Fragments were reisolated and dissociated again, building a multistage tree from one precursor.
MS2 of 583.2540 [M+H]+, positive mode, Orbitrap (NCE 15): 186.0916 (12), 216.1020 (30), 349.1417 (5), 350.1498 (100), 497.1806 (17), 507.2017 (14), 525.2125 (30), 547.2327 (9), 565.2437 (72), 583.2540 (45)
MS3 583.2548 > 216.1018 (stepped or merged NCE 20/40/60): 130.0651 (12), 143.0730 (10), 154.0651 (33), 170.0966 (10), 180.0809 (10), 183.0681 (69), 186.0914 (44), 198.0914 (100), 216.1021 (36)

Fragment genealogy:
C33H35N4O6+ -(C20H21N3O4)-> C13H14NO2+
Q: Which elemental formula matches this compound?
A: C33H34N4O6
Q: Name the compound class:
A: Organoheterocyclic compounds > Indoles and derivatives > Pyrroloindoles
Q: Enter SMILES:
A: COC1C2(O)C(=O)N3C=CC(C)(C)c4[nH]c5ccccc5c4C=C3C(=O)N2C23C(CO)C(C)(C)N2c2ccccc2C13O
Q: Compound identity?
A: Okaramine D
Q: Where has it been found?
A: Penicillium simplicissimum
